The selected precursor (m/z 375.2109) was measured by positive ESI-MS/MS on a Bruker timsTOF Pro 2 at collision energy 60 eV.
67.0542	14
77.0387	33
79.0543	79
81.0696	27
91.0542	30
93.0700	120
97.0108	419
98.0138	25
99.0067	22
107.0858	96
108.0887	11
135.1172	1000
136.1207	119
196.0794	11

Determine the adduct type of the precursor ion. [M+H]+
Enter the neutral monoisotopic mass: 374.2028
Which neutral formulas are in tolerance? C11H31N6O6P (-1.7 ppm), C21H30N2O2S (+2.2 ppm), C20H32ClFO3 (+3.3 ppm), C15H32F2N2O4S (-3.9 ppm), C14H31FN2O8 (-7.5 ppm); 63 CHNOPSFCl formulas within 10 ppm
Formula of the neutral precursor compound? C21H30N2O2S
Structure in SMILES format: CN(Cc1ccsc1)C(=O)CCCNC(=O)C12CC3CC(CC(C3)C1)C2
